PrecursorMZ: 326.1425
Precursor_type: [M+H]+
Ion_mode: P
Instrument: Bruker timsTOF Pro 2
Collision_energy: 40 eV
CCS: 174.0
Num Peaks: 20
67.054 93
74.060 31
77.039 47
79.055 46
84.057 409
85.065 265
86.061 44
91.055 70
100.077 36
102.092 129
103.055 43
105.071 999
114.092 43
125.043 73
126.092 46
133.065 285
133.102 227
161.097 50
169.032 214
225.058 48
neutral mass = 325.1348
fragments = 169.032 C8H9O2S+; 105.071 C8H9+; 102.092 C5H12NO+; 85.065 C5H9O+; 84.057 C5H8O+
diagnostic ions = 77.039 = phenyl
formula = C16H23NO4S
groups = amide, benzene ring
smiles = Cc1ccc(S(=O)(=O)C(C)C(=O)NCC2CCCO2)c(C)c1
